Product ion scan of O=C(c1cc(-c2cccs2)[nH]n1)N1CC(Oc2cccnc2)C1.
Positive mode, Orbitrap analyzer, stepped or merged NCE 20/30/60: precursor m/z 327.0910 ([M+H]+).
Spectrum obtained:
[[195.022,100] [327.091,82] [121.010,37] [177.012,28] [96.044,25] [134.060,20] [151.086,14] [97.010,13] [232.054,10] [122.006,9] [272.049,8] [122.060,5] [106.065,5] [149.017,2] [95.049,2]]
